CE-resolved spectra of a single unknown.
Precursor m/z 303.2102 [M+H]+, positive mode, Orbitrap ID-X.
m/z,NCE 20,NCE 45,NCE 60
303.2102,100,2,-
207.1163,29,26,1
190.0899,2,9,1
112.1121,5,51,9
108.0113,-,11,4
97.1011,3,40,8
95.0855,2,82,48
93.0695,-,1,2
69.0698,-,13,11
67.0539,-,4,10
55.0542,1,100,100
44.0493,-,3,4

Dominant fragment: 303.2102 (C15H31N2O2S+) at low energy, 55.0542 (C4H7+) at high energy.
Fragments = 207.1163 C8H19N2O2S+; 112.1121 C7H14N+; 108.0113 C2H6NO2S+; 97.1011 C7H13+; 95.0855 C7H11+; 69.0698 C5H9+; 55.0542 C4H7+
Formula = C15H30N2O2S
Smiles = CC(NCC1CCCCC1NS(C)(=O)=O)C1CCCC1
